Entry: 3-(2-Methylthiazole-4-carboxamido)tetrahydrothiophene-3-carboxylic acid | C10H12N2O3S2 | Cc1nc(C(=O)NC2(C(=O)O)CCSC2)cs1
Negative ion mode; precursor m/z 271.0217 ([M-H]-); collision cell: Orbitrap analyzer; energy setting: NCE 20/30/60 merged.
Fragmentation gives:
mz,intensity,formula
41.9981,4,CNO-
56.9800,32,C2HS-
98.0065,45,C4H4NS-
138.0379,23,
140.0172,2,C6H6NOS-
181.0437,100,C8H9N2OS-
227.0314,7,C9H11N2OS2-
271.0213,6,C10H11N2O3S2-
